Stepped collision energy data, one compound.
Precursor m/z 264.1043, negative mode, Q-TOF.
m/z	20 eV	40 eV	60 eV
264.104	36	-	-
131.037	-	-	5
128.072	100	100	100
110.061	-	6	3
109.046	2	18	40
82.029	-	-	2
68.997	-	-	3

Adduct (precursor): [M-H]-. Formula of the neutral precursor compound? C14H16FNO3. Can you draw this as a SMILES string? O=C(Cc1ccccc1F)NC1CCC(C(=O)O)C1.
